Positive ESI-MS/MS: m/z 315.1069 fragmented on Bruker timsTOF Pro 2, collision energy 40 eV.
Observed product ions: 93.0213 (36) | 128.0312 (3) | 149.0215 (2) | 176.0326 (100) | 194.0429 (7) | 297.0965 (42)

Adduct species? [M+H]+. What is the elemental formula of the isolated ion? C13H14F3N4O2+. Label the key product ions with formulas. 297.0965 C13H12F3N4O+, 176.0326 C7H5F3NO+. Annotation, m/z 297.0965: C13H12F3N4O+. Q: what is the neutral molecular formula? C13H13F3N4O2. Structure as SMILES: CCc1cc(NC(=O)c2cccc(OCC(F)(F)F)n2)[nH]n1.
